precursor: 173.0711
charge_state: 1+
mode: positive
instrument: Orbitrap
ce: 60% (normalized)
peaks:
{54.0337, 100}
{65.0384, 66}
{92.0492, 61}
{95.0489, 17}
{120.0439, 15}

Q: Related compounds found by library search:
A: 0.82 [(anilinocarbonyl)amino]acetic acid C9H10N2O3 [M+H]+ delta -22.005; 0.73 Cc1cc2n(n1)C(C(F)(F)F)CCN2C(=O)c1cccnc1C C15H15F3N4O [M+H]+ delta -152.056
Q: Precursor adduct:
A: [M+H-H2O]+
Q: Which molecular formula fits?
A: C10H10N2O2
Q: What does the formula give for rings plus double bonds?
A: 7
Q: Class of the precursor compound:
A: Benzodiazines
Q: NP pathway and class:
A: Alkaloids > Anthranilic acid alkaloids > Quinazoline alkaloids
Q: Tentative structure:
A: CC(O)c1nc(=O)c2ccccc2[nH]1
Q: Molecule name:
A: Chrysogine
Q: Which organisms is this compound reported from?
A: Penicillium chrysogenum, Gibberella pulicaris, Fusarium roseum
